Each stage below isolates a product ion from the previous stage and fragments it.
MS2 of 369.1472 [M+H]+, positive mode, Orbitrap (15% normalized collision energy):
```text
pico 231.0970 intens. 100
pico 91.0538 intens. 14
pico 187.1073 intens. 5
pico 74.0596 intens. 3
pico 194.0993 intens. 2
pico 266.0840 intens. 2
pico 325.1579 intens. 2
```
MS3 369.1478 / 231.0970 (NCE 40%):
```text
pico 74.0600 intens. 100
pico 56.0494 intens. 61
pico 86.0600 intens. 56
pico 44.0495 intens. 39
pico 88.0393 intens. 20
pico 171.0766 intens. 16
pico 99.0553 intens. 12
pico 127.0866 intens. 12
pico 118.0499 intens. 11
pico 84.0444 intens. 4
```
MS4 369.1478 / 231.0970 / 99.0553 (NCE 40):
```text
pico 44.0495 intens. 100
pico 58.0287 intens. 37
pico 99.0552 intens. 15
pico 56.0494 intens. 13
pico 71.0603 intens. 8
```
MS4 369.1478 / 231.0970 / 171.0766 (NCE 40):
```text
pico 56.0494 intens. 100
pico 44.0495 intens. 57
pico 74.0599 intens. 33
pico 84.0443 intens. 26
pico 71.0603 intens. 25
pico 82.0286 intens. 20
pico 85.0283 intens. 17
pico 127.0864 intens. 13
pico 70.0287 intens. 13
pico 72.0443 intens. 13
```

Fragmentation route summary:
C17H25N2O5S+, minus C8H10S gives C9H15N2O5+, minus C2H4O2 gives C7H11N2O3+
Formula: C17H24N2O5S
Smiles: COC(=O)C(C)NC(=O)C(CCSC)NC(=O)OCc1ccccc1
